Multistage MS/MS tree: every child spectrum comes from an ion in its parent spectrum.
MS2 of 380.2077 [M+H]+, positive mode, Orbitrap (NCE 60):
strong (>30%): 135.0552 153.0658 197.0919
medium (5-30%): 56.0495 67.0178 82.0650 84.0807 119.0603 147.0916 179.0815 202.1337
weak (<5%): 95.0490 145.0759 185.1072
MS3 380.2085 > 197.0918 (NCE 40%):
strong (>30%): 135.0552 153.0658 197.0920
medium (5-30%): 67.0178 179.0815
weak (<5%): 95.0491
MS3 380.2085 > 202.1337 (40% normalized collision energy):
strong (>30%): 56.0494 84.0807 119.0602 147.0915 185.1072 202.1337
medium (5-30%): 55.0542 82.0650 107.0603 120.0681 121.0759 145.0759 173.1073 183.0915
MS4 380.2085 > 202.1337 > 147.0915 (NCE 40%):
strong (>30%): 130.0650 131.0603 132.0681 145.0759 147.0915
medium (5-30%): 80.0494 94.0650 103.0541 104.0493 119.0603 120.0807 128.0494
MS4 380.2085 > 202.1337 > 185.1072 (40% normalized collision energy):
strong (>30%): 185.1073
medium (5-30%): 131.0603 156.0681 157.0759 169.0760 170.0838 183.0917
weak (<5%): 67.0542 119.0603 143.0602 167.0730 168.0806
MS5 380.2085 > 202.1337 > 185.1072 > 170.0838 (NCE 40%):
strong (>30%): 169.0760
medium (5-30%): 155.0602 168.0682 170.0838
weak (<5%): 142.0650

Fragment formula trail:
C21H26N5O2+ -(C9H10N2O2)-> C12H16N3+ -(C3H5N)-> C9H11N2+
C21H26N5O2+ -(C9H10N2O2)-> C12H16N3+ -(H3N)-> C12H13N2+ -(CH3)-> C11H10N2+
Formula	C21H25N5O2
Smiles	CC1Cc2c(C(=O)N3CCC(c4c[nH]c5ncccc45)CC3)n[nH]c2C(C)O1
